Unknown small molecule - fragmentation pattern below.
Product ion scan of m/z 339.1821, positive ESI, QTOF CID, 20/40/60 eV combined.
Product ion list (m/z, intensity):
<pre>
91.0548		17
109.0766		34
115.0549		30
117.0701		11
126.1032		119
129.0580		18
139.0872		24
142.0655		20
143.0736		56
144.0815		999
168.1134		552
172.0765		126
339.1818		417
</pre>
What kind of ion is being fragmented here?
[M+H]+
Write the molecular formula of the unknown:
C19H22N4O2
SMILES:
Cc1nc(C2CCCN(C(=O)Cc3c[nH]c4cccc(C)c34)C2)no1
